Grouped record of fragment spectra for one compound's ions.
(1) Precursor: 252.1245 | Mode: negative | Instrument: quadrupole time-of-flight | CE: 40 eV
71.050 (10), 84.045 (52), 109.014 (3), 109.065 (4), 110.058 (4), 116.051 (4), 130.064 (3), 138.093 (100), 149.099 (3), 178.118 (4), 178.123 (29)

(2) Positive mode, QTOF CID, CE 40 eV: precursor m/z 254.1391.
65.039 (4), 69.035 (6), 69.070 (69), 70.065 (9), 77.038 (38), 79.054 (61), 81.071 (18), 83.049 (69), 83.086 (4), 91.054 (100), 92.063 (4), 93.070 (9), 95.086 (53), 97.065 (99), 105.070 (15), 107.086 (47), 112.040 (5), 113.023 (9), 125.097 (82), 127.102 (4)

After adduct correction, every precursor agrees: 253.1318 from 252.1245 as [M-H]-; 253.1318 from 254.1391 as [M+H]+.
Formula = C13H19NO4
Fragments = from the [M+H]+ precursor, 125.097 C8H13O+, 97.065 C6H9O+, 91.054 C7H7+, 83.049 C5H7O+, 69.070 C5H9+
Smiles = CC1(C)C(NC(=O)C2CC2C(=O)O)C2CCOC21
